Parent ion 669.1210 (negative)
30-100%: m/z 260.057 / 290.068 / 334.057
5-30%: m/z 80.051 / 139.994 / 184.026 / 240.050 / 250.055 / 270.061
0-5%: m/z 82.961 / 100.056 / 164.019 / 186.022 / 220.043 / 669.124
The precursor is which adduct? [2M-H]-. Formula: C13H15F2NO5S. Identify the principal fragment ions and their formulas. 270.061 C12H13FNO3S-; 139.994 C6H4O2S-; 100.056 C5H7FN-; 80.051 C5H6N-. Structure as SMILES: COc1ccc(S(=O)(=O)NC2(C)CC(F)(F)C2)cc1C(=O)O. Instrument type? Bruker timsTOF Pro 2. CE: stepped 20/40/60 eV. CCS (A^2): 229.8.
